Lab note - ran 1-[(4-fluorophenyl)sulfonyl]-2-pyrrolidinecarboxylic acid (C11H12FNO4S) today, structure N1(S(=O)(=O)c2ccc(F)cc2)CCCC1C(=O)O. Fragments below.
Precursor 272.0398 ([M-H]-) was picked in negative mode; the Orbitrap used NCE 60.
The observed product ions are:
mz,intensity
95.030,100
158.992,21
63.962,7
93.034,5
139.020,5
111.025,3
